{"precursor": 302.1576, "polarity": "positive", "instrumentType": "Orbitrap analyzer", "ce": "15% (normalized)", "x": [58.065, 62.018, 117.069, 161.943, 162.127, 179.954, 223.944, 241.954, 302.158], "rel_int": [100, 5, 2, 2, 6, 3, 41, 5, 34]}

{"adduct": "[M+H]+", "formula": "C18H23NOS", "groups": "methoxy, tertiary amine, thioether, benzene ring", "smiles": "COc1ccccc1SC(CCN(C)C)c1ccccc1", "name": "3-[(2-methoxyphenyl)sulfanyl]-N,N-dimethyl-3-phenyl-1-propanamine"}
